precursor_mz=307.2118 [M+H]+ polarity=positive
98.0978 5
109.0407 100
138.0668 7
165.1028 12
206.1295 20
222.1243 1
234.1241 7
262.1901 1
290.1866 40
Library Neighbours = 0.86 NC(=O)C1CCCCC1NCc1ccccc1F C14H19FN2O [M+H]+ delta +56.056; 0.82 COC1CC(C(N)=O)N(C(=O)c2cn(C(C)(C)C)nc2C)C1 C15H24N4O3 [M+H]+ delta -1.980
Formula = C16H26N4O2
Neutral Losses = H3N (ammonia) to 290.1866
Groups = amide, pyrazole
Smiles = O=C(N)CN(C(=O)c1cc(C)n(C(C)(C)C)n1)C1CCCC1
Instrument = Bruker timsTOF Pro 2
Collision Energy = 20/40/60 eV combined
Ccs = 175.5
